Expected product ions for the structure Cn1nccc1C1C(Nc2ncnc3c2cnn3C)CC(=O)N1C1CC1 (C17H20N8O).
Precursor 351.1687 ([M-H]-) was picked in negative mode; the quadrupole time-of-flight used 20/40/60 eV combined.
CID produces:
Ion m/z	Height	Ion
351.1692	88	C17H19N8O-
268.1297	6	C13H14N7-
240.1382	8
148.0634	100	C6H6N5-
132.0332	3	C5H2N5-
121.0541	4
92.0244	2
65.0132	4	C3HN2-
